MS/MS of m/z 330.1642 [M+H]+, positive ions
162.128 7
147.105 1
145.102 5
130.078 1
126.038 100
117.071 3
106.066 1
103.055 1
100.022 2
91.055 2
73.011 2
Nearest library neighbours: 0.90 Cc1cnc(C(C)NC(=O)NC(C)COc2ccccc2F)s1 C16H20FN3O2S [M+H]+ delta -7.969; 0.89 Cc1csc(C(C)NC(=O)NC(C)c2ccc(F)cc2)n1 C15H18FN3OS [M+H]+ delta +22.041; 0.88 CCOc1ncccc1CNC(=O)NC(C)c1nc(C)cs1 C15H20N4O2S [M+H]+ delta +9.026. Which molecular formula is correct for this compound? C18H23N3OS. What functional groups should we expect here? urea; benzene ring; thiazole. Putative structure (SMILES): Cc1csc(C(C)NC(=O)NC2(c3ccccc3)CC2(C)C)n1. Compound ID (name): 3-(2,2-dimethyl-1-phenylcyclopropyl)-1-[1-(4-methyl-1,3-thiazol-2-yl)ethyl]urea. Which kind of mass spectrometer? Bruker timsTOF Pro 2. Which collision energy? 40 eV. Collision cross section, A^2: 176.8.
